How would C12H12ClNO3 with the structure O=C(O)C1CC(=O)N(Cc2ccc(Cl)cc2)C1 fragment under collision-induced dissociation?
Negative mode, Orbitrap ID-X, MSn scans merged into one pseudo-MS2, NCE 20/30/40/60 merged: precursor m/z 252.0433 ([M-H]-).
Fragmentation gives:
67.9666 (23), 135.9954 (114, C7H3ClN-), 138.0114 (49, C7H5ClN-), 166.0061 (131, C8H5ClNO-), 194.0015 (25), 194.0378 (25, C10H9ClNO-), 208.0527 (289, C11H11ClNO-), 222.0326 (146, C11H9ClNO2-), 252.0425 (999, C12H11ClNO3-)
